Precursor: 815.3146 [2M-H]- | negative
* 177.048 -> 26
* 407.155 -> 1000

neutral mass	408.1620
formula	C22H24N4O2S
rdbe	13
instrument	Bruker timsTOF Pro 2
collision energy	20 eV
ccs	280.7
